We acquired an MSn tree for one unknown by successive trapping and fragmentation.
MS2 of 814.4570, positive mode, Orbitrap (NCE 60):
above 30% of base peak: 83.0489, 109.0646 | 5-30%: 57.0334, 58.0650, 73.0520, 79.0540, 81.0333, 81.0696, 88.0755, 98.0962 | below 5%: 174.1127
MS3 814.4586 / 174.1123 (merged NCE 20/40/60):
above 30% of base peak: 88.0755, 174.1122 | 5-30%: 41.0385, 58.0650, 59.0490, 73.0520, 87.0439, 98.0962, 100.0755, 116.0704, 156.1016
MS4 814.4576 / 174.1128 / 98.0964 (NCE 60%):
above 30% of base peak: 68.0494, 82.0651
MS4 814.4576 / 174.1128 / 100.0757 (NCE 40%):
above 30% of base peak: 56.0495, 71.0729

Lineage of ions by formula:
C41H68NO15+, minus C33H52O12 gives C8H16NO3+, minus C2H4O3 gives C6H12N+
C41H68NO15+, minus C33H52O12 gives C8H16NO3+, minus C3H6O2 gives C5H10NO+
Adduct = [M+H]+
Formula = C41H67NO15
Class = Organic oxygen compounds > Organooxygen compounds > Carbohydrates and carbohydrate conjugates
Np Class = Polyketides > Macrolides
Smiles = C1(CC=O)CC(C)C(O)C=CC=CCC(C)OC(=O)CC(OC(=O)CC)C(OC)C1OC1OC(C)C(OC2CC(C)(O)C(OC(=O)CC)C(C)O2)C(N(C)C)C1O
Name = Midecamycin
Reported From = Streptomyces mycarofaciens, Streptomyces fradiae
